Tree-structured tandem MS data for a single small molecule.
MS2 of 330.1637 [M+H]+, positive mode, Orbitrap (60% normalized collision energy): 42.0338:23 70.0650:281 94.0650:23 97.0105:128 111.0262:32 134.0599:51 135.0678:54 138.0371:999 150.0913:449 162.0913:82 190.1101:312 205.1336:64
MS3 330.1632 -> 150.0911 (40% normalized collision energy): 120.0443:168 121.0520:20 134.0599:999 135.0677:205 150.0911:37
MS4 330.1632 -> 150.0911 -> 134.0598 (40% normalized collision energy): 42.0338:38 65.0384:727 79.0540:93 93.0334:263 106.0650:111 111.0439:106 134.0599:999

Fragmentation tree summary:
C18H24N3OS+ -(C9H12N2S)-> C9H12NO+ -(CH4)-> C8H8NO+
{"formula": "C18H23N3OS", "smiles": "c1ccc(OC)c(N2CCN(Cc3nc4c(s3)CCC4)CC2)c1"}
